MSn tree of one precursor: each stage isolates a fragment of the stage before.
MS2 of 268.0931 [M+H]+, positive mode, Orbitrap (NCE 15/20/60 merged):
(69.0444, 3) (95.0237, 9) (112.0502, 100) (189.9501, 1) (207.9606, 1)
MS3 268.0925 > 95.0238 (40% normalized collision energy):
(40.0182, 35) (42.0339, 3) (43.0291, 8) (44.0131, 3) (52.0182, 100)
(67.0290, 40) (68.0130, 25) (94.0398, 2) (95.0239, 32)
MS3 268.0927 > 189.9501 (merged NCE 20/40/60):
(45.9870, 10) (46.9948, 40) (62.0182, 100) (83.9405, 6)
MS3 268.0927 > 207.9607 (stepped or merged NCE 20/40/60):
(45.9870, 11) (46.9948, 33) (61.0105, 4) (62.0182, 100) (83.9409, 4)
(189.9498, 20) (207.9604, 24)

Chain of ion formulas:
C11H14N3O5+ -(C7H11NO4)-> C4H3N2O+
{"formula": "C11H13N3O5", "class": "Pyrimidine nucleosides", "name": "ethynylcytidine", "smiles": "C#CC1(O)C(CO)OC(n2ccc(N)nc2=O)C1O"}
